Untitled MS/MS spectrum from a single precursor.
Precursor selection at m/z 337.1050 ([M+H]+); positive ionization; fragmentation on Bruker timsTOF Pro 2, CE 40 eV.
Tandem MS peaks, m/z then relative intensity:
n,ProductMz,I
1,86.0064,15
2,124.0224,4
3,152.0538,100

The [M+H]+ assignment implies a neutral mass of 337.1050 - 1.0073 = 336.0977 Da.
My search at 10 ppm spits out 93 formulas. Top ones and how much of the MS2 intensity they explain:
C9H18F2N2O9 -0.9 ppm, 100%
C8H13F5N6O3 +2.4 ppm, 100%
C14H14F2N6S +2.5 ppm, 100%
C16H20N2O2S2 +3.3 ppm, 100%
C12H20N2O7S -4.2 ppm, 100%
Explained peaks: C16H20N2O2S2 ties C9H18F2N2O9. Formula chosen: C16H20N2O2S2 (+3.3 ppm, RDBE 8).
Diagnostic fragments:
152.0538 C8H10NS+, loss of C8H11NO2S
124.0224 C6H6NS+, loss of C10H15NO2S
86.0064 C3H4NS+, loss of C13H17NO2S
Annotated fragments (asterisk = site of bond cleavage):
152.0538 *C1(c2nccs2)CCCC1
86.0064 *c1nccs1
Conclusion: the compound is CCc1cccc(S(=O)(=O)NC2(c3nccs3)CCCC2)c1, formula C16H20N2O2S2.
